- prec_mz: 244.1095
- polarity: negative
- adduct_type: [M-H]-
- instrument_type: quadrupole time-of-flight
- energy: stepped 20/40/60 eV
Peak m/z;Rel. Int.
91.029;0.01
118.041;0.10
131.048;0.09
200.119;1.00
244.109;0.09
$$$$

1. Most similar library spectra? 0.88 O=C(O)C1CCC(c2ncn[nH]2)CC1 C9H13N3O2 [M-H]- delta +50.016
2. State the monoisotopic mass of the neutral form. 245.1164
3. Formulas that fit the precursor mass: C5H17ClFN7O (+0.3 ppm), C13H15N3O2 (+1.4 ppm), C10H16FN3O3 (-3.2 ppm), C12H20ClNO2 (-6.0 ppm); 10 CHNOPSFCl formulas within 10 ppm
4. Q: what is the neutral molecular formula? C13H15N3O2
5. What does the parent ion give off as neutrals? CO2 (carbon dioxide) to 200.119
6. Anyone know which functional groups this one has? carboxylic acid, nitrile, pyridine, piperidine
7. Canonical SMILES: CC1CC(C(=O)O)CN(c2cnccc2C#N)C1
